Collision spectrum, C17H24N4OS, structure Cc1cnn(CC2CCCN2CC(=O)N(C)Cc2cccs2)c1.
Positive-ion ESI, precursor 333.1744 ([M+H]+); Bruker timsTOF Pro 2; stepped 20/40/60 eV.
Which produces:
data <- data.frame(mz = c(81.0571, 84.0810, 94.0655, 96.0814, 97.0112, 153.1028, 155.1185, 178.1345, 221.1113, 251.1215, 333.1746),
  rel_int = c(23, 52, 34, 936, 999, 42, 140, 427, 26, 347, 589),
  assignment = c("C5H7N+", "C5H10N+", "C6H8N+", "C6H10N+", "C5H5S+", "C8H13N2O+", "C8H15N2O+", "C10H16N3+", "C12H17N2S+", "C13H19N2OS+", "C17H25N4OS+"))
